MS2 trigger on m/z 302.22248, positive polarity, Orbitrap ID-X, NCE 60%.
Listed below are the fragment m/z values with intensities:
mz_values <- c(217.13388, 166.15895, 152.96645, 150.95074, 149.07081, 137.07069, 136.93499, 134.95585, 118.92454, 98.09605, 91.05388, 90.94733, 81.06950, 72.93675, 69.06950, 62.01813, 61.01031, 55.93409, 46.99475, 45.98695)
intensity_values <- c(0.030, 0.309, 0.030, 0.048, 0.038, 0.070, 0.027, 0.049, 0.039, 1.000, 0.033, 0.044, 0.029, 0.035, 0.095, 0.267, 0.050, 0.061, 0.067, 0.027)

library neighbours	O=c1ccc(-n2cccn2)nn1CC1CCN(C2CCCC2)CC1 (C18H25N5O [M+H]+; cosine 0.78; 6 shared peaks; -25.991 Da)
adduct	[M+H]+
neutral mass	301.2154
formula	C18H27N3O
fragments	166.15895 C11H20N+, 149.07081 C8H9N2O+, 137.07069 C7H9N2O+, 98.09605 C6H12N+, 69.06950 C5H9+
groups	tertiary amine, piperidine
smiles	O=c1ccc(C2CC2)nn1CC1CCN(C2CCCC2)CC1
name	2-[(1-cyclopentylpiperidin-4-yl)methyl]-6-cyclopropyl-2,3-dihydropyridazin-3-one
